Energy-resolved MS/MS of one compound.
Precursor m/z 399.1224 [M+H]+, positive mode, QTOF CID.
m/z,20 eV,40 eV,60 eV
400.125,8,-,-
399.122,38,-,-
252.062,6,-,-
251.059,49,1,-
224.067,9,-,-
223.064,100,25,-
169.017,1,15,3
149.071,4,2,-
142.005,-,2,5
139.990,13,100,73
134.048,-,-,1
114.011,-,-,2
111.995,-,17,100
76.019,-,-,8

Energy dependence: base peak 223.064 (C11H12ClN2O+) at low CE -> 111.995 (C5H3ClN+) at high CE.
Formula: C20H19ClN4O3
Smiles: COc1ccccc1-c1noc(C2CCN(C(=O)c3cncc(Cl)c3)CC2)n1
Name: 3-chloro-5-{4-[3-(2-methoxyphenyl)-1,2,4-oxadiazol-5-yl]piperidine-1-carbonyl}pyridine
